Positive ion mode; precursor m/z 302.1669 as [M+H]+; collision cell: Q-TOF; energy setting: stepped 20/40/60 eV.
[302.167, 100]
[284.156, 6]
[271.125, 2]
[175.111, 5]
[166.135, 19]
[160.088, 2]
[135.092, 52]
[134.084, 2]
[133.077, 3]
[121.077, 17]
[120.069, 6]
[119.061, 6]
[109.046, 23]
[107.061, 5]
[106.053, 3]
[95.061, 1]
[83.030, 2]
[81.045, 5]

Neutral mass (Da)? 301.1590. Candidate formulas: C19H24ClN (-0.3 ppm), C14H21F2N3O2 (-1.9 ppm), C17H20FN3O (+1.9 ppm), C12H23N5O2S (+7.9 ppm); 21 CHNOPSFCl formulas within 10 ppm. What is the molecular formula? C17H20FN3O. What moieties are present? amide; benzene ring; imidazole; aryl fluoride. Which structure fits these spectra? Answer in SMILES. CN(CC1CCn2ccnc2C1)C(=O)Cc1cccc(F)c1.
